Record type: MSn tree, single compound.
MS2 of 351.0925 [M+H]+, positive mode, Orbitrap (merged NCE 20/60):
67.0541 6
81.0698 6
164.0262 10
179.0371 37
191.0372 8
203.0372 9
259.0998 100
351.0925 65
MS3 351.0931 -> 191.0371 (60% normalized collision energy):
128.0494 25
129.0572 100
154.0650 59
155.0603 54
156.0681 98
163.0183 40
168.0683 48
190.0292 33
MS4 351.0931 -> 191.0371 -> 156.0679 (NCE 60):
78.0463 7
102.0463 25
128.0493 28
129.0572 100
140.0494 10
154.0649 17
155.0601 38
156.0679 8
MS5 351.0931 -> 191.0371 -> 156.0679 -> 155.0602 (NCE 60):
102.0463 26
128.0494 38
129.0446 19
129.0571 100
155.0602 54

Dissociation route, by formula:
C17H20ClN2O2S+ -(C7H12O2S)-> C10H8ClN2+ -(Cl)-> C10H8N2+ -(H)-> C10H7N2+
Identify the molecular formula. C17H19ClN2O2S
Give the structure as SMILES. c1cc(N2CCCC3(CCS(=O)(=O)C3)C2)c2ccc(Cl)cc2n1
